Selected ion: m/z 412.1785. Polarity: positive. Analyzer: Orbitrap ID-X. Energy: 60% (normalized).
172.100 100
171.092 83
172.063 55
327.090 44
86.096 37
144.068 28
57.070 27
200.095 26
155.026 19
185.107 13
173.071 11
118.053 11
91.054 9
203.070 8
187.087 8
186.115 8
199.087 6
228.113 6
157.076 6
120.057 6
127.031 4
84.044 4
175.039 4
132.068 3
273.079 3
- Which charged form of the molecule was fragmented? [M+H]+
- Formulas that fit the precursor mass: C23H26ClN3O2 (-0.3 ppm), C21H22FN5O3 (+1.4 ppm), C21H30FNO2S2 (+2.5 ppm), C16H23ClFN9O (+3.4 ppm), C13H26F5N5O2S (-3.7 ppm); 57 CHNOPSFCl formulas within 5 ppm
- Proposed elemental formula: C23H26ClN3O2
- Top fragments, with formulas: 327.090 C18H16ClN2O2+, 172.100 C11H12N2+, 171.092 C11H11N2+
- Inferred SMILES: CC(C)(C)N1CC(c2nc3ccccc3n2CCOc2ccccc2Cl)CC1=O
